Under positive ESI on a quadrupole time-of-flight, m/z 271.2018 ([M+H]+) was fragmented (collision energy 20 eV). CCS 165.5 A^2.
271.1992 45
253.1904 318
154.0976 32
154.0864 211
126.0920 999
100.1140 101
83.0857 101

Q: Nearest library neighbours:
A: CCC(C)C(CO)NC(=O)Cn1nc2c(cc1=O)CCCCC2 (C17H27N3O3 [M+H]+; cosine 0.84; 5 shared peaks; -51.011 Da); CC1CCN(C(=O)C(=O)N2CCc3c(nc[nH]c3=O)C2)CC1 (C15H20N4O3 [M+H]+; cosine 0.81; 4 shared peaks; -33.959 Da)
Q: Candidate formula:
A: C14H26N2O3
Q: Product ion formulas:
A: 253.1904 C14H25N2O2+; 154.0864 C8H12NO2+; 126.0920 C7H12NO+
Q: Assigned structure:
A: CCC(C(=O)NC(CO)CC(C)C)N1CCCC1=O
